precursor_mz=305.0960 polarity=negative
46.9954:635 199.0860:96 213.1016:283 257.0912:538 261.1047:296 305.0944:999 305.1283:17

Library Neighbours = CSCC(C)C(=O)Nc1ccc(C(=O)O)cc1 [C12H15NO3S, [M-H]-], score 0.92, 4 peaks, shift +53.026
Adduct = [M-H]-
Candidate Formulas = C15H18N2O3S (-1.8 ppm), C8H21ClFN4O3P (+2.9 ppm), C8H18N8OS2 (-4.0 ppm), C10H21F3N2OS2 (-4.8 ppm); 29 CHNOPSFCl formulas within 5 ppm
Formula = C15H18N2O3S
Precursor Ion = C15H17N2O3S-
Neutral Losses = CO2 (carbon dioxide) to 261.1047, CH4S (methanethiol) to 257.0912
Class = Organic acids and derivatives / Carboxylic acids and derivatives
Smiles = CSCCC(NC(=O)c1ccc2ccn(C)c2c1)C(=O)O
Name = EiM08-36790
Instrument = Orbitrap ID-X
Collision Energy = NCE 20
